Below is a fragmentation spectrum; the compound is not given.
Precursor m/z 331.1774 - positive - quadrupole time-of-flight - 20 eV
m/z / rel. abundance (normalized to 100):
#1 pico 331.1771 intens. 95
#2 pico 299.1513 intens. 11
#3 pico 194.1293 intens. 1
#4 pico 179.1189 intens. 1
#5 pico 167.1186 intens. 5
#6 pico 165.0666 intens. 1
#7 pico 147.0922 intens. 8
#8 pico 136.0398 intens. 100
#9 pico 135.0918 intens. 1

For [M+H]+ the neutral molecule weighs 331.1774 - 1.0073 = 330.1701.
Even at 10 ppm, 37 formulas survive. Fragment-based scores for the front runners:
C14H23FN4O4 -0.6 ppm, 100%
C17H22N4O3 +2.8 ppm, 100%
C12H23ClN8O +5.4 ppm, 100%
Coverage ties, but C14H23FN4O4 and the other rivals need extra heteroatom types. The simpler C17H22N4O3 is right (+2.8 ppm; RDBE 9).
Major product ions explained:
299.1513 C16H19N4O2+, loss of methanol (CH4O)
167.1186 C9H15N2O+, loss of C8H8N2O2
147.0922 C9H11N2+, loss of C8H12N2O3
136.0398 C7H6NO2+, loss of C10H17N3O
Suggested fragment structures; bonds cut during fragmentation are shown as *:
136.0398 *C(=O)c1cccnc1OC
Formula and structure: C17H22N4O3; COCC1CN(C(=O)c2cccnc2OC)CC1c1cnn(C)c1
Note: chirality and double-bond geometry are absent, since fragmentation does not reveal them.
